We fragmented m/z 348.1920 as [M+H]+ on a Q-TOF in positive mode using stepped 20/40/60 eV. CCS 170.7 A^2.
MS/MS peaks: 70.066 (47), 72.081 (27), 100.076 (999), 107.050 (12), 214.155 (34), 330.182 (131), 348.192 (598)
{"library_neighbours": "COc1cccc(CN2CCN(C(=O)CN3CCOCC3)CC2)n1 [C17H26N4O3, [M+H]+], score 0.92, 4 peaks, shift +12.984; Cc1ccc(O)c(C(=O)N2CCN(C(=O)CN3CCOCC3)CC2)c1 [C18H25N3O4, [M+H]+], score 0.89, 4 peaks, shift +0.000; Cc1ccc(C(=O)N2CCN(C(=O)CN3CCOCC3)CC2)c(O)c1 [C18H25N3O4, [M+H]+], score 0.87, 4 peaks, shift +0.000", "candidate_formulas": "C18H25N3O4 (+0.6 ppm), C16H22FN7O (-6.5 ppm), C13H23F2N7O2 (-9.8 ppm); 35 CHNOPSFCl formulas within 10 ppm", "formula": "C18H25N3O4", "smiles": "O=C(Cc1ccccc1O)N1CCN(C(=O)CN2CCOCC2)CC1"}
